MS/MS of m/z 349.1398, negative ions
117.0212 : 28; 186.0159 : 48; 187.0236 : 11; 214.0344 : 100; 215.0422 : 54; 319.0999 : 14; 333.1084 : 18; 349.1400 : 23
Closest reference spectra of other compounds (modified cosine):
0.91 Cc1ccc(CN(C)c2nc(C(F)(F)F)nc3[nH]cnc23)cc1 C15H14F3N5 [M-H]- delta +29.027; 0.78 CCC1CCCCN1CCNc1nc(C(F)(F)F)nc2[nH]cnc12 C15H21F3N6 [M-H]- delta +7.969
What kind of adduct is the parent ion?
[M-H]-
If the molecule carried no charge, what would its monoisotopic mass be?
350.1467
Formula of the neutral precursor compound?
C16H17F3N6
Determine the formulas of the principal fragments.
333.1084 C15H12F3N6-; 214.0344 C7H3F3N5-; 117.0212 C5HN4-
Resolved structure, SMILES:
CN(C)c1cccc(CN(C)c2nc(C(F)(F)F)nc3[nH]cnc23)c1
State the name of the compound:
N-{[3-(dimethylamino)phenyl]methyl}-N-methyl-2-(trifluoromethyl)-9H-purin-6-amine
Instrument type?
Bruker timsTOF Pro 2
CE:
40 eV
Collision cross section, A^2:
178.0
